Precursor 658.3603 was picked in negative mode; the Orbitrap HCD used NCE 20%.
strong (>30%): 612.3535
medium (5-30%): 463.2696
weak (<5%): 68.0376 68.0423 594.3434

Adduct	[M+HCOO]-
Formula	C36H47N5O4
Class	Organic acids and derivatives > Carboxylic acids and derivatives > Amino acids, peptides, and analogues
Groups	amide; alcohol; tertiary amine; benzene ring; pyridine; piperazine
Name	indinavir
Smiles	c1ccccc1CC(CC(O)CN1CCN(Cc2cccnc2)CC1C(=O)NC(C)(C)C)C(=O)NC1c2ccccc2CC1O
